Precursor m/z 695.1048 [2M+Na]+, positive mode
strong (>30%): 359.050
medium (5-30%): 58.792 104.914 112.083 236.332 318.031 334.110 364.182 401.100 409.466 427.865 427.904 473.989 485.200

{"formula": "C14H17BrN4O", "smiles": "CN(Cc1nccn1C)C(C(N)=O)c1cccc(Br)c1", "name": "2-(3-bromophenyl)-2-{methyl[(1-methyl-1H-imidazol-2-yl)methyl]amino}acetamide", "instrument": "Bruker timsTOF Pro 2", "collision_energy": "40 eV", "ccs": "233.6"}
